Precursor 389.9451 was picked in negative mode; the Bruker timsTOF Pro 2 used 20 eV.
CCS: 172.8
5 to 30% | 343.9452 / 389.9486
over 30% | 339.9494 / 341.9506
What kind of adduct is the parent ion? [M-H]-
Q: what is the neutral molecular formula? C13H9BrClF2N3O2
Fragment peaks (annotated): 339.9494 C12H8BrClN3O2-
Top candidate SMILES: c1nc(C(=O)Nc2cc(Cl)cc(Br)c2OC(F)F)cnc1C
